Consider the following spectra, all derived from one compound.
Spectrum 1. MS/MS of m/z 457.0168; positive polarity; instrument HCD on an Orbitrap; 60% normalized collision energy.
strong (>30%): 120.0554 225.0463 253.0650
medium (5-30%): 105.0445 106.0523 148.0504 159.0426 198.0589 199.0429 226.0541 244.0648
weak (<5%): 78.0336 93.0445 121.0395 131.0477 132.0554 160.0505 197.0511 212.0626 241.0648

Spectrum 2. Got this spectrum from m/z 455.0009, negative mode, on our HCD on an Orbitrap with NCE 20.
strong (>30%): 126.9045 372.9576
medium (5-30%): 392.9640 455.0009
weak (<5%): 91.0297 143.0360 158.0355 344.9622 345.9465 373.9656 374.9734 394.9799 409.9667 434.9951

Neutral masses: 456.0095 from 457.0168 as [M+H]+, 456.0082 from 455.0009 as [M-H]-.
Formula: C16H14FIN4O3
Fragments: from the [M-H]- precursor, 392.9640 C14H7FIN4O-; 374.9734 C14H8IN4O-; 372.9576 C14H6IN4O-; 158.0355 C8H4N3O-; 126.9045 I-
Smiles: O=C(NOCCO)c1ccc2cncn2c1Nc1ccc(I)cc1F
